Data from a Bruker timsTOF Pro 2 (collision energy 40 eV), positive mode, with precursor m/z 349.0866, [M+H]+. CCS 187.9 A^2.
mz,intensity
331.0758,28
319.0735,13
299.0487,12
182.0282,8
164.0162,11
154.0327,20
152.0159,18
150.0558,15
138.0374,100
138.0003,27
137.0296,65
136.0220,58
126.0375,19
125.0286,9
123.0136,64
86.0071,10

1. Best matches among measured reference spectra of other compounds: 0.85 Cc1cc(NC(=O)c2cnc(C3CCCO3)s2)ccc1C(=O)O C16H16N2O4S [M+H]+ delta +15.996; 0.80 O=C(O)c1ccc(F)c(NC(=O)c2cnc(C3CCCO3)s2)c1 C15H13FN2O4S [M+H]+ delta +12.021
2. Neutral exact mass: 348.0780
3. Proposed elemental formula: C16H16N2O5S
4. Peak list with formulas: 138.0374 C7H8NS+, 137.0296 C7H7NS+, 123.0136 C6H5NS+
5. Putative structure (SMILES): COc1cc(C(=O)O)ccc1NC(=O)c1cnc(C2CCCO2)s1
